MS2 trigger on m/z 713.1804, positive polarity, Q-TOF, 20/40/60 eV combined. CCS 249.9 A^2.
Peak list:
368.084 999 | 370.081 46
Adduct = [2M+Na]+
Neutral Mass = 345.0947
Formula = C17H16FN3O2S
